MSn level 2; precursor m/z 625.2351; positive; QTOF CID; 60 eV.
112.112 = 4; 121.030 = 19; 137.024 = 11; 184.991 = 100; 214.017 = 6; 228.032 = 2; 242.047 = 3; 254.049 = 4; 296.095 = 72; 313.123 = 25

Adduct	[2M+H]+
Formula	C14H20N2O4S
Smiles	CC(N)C1CCCCN1S(=O)(=O)c1ccc2c(c1)OCO2
